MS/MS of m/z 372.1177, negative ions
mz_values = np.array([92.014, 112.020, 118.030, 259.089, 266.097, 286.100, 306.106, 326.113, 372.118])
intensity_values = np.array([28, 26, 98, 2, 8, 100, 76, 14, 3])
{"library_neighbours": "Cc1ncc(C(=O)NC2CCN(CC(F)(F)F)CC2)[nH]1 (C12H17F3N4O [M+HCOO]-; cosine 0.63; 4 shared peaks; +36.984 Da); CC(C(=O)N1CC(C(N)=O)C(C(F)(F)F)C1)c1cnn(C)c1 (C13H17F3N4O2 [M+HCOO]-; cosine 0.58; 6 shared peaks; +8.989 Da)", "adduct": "[M+HCOO]-", "candidate_formulas": "C15H16F3N3O2 (+0.1 ppm), C14H27Cl2NOS (+1.4 ppm), C12H26ClN3OS2 (-3.3 ppm); 51 CHNOPSFCl formulas within 10 ppm", "formula": "C15H16F3N3O2", "groups": "amide, tertiary amine, nitrile, benzene ring, pyrrolidine, trifluoromethyl", "smiles": "N#Cc1cccc(OCCN2CC(C(N)=O)C(C(F)(F)F)C2)c1", "name": "(3S,4S)-1-[2-(3-cyanophenoxy)ethyl]-4-(trifluoromethyl)pyrrolidine-3-carboxamide", "instrument": "Bruker timsTOF Pro 2", "collision_energy": "20/40/60 eV combined", "ccs": "181.3"}
